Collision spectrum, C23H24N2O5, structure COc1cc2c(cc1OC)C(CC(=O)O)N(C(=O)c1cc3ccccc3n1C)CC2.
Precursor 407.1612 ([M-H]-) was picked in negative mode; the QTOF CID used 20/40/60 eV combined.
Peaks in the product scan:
363.170  100 <C22H23N2O3->
130.066  67 <C9H8N->
147.045  51 <C9H7O2->
407.160  36 <C23H23N2O5->
162.068  16 <C10H10O2->
146.037  7 <C9H6O2->
128.050  2 <C9H6N->
